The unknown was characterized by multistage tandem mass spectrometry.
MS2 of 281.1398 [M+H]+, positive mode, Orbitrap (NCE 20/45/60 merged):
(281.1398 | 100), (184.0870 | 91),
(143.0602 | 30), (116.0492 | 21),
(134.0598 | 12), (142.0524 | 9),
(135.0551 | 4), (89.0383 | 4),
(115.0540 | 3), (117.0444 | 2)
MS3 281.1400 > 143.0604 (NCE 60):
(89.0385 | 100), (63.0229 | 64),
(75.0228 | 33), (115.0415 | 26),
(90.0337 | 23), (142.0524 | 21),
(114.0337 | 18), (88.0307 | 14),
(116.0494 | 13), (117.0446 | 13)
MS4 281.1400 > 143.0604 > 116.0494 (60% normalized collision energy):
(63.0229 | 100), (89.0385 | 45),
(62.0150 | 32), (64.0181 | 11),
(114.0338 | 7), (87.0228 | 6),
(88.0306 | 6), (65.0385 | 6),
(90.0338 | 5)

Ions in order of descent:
C16H17N4O+ -(C7H10N2O)-> C9H7N2+ -(CHN)-> C8H6N+
FORMULA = C16H16N4O
NAME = 4-ethyl-2-methyl-6-[4-(1H-pyrazol-1-yl)phenoxy]pyrimidine
SMILES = CCc1cc(Oc2ccc(-n3cccn3)cc2)nc(C)n1
